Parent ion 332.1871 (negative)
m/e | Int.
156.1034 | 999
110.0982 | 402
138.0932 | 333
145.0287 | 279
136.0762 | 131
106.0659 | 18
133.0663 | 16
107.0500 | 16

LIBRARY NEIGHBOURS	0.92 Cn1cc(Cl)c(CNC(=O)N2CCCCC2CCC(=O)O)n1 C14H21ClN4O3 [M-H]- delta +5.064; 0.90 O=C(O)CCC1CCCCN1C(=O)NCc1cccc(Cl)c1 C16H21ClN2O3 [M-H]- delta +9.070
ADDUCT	[M-H]-
CANDIDATE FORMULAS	C19H27NO4 (+1.1 ppm), C20H28FNS (+5.2 ppm), C17H26F3NO2 (+8.4 ppm); 21 CHNOPSFCl formulas within 10 ppm
FORMULA	C19H27NO4
FRAGMENTS	156.1034 C8H14NO2-; 138.0932 C8H12NO-; 110.0982 C7H12N-
SMILES	COc1cccc(C(C)CC(=O)N2CCCCC2CCC(=O)O)c1
INSTRUMENT	Bruker timsTOF Pro 2
COLLISION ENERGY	60 eV
CCS	181.4
